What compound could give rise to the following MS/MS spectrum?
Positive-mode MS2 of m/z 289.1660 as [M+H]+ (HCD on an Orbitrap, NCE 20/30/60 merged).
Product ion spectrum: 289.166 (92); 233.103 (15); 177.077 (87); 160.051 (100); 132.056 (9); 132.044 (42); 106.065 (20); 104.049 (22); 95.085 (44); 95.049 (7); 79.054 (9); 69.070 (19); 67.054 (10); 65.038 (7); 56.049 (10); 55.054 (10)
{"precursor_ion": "C15H21N4O2+", "formula": "C15H20N4O2", "groups": "amide, benzene ring", "smiles": "Cn1nnc2cc(C(=O)NC3CCOC(C)(C)C3)ccc21"}
